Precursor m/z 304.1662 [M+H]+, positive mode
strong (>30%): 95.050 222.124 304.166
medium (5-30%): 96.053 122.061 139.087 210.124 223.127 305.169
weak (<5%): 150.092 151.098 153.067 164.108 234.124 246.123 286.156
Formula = C16H21N3O3
Smiles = O=c1cc(CN(Cc2ccc(C)o2)C2CC2)n(C)c(=O)n1C
Instrument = Bruker timsTOF Pro 2
Collision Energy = 20 eV
Ccs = 165.7
